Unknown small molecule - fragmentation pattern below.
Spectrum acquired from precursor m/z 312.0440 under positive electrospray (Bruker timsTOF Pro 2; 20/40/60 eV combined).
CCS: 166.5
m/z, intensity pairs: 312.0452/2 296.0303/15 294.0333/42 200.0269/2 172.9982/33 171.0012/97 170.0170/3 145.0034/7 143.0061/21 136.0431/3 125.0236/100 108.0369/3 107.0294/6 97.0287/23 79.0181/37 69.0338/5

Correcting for [M+H]+, the parent compound comes out at 312.0440 - 1.0073 = 311.0367 Da.
The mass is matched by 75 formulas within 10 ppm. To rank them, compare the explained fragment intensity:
C12H13ClF3NOS +2.8 ppm, 88%
C15H9N3O3S +0.8 ppm, 87%
C14H11ClFNO4 +2.1 ppm, 85%
Both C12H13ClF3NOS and C14H11ClFNO4 rationalize the MS/MS pattern to the same extent, and the correct formula is C14H11ClFNO4 (+2.1 ppm, RDBE 9).
Explained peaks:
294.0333 C14H10ClFNO3+, loss of water (H2O)
171.0012 C8H5ClFO+, loss of C6H7NO3
143.0061 C7H5ClF+, loss of C7H7NO4
125.0236 C6H5O3+, loss of C8H7ClFNO
107.0294 C7H4F+, loss of C7H8ClNO4
97.0287 C5H5O2+, loss of C9H7ClFNO2
79.0181 C5H3O+, loss of C9H9ClFNO3
69.0338 C4H5O+, loss of C10H7ClFNO3
Substructures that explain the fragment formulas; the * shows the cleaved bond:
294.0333 *C(=O)c1ccc(CNC(=O)c2cc(C)c(F)cc2Cl)o1
171.0012 *C(=O)c1cc(C)c(F)cc1Cl
143.0061 *c1cc(C)c(F)cc1Cl
125.0236 *Cc1ccc(C(=O)O)o1
Output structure Cc1cc(C(=O)NCc2ccc(C(=O)O)o2)c(Cl)cc1F, formula C14H11ClFNO4.
